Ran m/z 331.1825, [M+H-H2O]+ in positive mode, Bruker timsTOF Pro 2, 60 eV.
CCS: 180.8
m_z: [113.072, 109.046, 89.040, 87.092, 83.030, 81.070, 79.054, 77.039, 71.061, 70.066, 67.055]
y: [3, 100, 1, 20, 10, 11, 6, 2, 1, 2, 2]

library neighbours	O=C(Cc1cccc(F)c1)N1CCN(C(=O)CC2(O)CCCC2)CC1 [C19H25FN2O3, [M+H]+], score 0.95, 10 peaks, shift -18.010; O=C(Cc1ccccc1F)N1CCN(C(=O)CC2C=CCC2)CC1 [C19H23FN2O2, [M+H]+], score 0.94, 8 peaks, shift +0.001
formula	C19H25FN2O3
diagnostic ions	109.046 = fluorobenzyl
groups	amide, alcohol, benzene ring, piperazine, aryl fluoride
smiles	O=C(Cc1ccc(F)cc1)N1CCN(C(=O)CC2(O)CCCC2)CC1
